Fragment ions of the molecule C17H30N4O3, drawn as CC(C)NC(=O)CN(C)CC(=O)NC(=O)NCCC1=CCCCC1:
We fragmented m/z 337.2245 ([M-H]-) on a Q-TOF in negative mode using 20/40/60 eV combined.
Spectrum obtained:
186.125|100 = C8H16N3O2-, 127.087|8 = C6H11N2O-, 100.077|8 = C5H10NO-, 169.097|3 = C8H13N2O2-, 85.041|3 = C3H5N2O-, 168.114|2 = C8H14N3O-
Ion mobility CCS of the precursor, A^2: 187.3
